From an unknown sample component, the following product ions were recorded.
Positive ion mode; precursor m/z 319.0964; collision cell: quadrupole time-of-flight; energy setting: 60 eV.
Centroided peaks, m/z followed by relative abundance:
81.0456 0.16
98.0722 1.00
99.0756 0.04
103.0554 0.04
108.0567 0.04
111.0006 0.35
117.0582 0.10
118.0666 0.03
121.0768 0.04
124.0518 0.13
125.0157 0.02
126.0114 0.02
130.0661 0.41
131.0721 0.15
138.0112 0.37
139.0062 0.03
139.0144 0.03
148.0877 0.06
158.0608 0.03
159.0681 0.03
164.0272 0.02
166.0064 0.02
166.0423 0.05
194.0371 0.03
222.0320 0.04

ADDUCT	[M+H]+
NEUTRAL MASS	318.0884
FRAGMENTS	166.0423 C9H9ClN+; 148.0877 C8H10N3+; 138.0112 C7H5ClN+; 130.0661 C9H8N+; 117.0582 C8H7N+; 111.0006 C6H4Cl+; 98.0722 C4H8N3+; 81.0456 C4H5N2+
FORMULA	C15H15ClN4O2
SMILES	Cc1cc(NC(=O)C2CCN(c3ccc(Cl)cc3)C2=O)[nH]n1
